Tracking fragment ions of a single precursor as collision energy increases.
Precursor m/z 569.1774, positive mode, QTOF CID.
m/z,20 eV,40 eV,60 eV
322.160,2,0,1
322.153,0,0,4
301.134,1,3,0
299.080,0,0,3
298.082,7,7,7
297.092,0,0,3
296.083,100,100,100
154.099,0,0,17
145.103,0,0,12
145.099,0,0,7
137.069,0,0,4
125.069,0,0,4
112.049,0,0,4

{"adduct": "[2M+Na]+", "fragments": "296.083 C14H15N3NaOS+", "formula": "C14H15N3OS", "smiles": "O=C(Cn1cccn1)N1CCCSc2ccccc21"}
